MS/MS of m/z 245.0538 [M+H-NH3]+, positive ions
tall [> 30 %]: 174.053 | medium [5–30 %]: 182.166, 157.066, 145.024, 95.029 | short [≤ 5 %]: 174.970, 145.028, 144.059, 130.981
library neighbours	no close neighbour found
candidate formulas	C11H14F2NO2P (+0.2 ppm), C10H10F3N3O2 (+2.2 ppm), C7H12ClN7O2 (-3.9 ppm), C8H15F3NO3P (-4.2 ppm), C6H17FN3O3PS (+7.1 ppm); 19 CHNOPSFCl formulas within 10 ppm
formula	C10H10F3N3O2
precursor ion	C10H8F3N2O2+
fragments	174.053 C8H7F3N+, 145.024 C7H4F3+
smiles	NC(=O)NC(=O)CNc1cccc(C(F)(F)F)c1
instrument	Bruker timsTOF Pro 2
collision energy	stepped 20/40/60 eV
ccs	157.6
